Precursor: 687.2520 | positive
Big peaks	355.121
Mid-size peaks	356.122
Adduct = [2M+Na]+
Formula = C16H20N4O2S
Instrument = Bruker timsTOF Pro 2
Collision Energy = 20 eV
Ccs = 260.9
